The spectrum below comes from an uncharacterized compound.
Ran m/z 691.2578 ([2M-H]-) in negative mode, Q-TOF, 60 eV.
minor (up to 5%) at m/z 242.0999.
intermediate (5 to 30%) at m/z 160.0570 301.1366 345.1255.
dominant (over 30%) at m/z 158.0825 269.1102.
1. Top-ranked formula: C18H19FN2O4
2. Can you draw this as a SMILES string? c1[nH]cc(-c2ccc(F)cc2)c1C(=O)N1CCC(COC)(C(=O)O)C1
